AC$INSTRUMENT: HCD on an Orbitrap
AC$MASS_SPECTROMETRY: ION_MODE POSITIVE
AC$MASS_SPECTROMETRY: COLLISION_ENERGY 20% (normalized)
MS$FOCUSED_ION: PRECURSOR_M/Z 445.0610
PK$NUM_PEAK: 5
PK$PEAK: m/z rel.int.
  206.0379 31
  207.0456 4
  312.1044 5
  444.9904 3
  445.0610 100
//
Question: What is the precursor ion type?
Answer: [M+H]+
Question: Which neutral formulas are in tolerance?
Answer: C17H15F3N4O3S2 (-0.1 ppm), C14H19ClF6N2OS2 (+1.3 ppm), C11H25O12PS2 (+2.7 ppm), C15H22Cl2N2O7S (+2.8 ppm); 197 CHNOPSFCl formulas within 5 ppm
Question: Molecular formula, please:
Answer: C17H15F3N4O3S2
Question: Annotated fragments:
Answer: 312.1044 C16H16N4OS+, 206.0379 C9H8N3OS+
Question: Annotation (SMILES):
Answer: c1(CNC(=O)c2sc3nnc(C)c(C)c3c2N)ccc(S(=O)(=O)C(F)(F)F)cc1
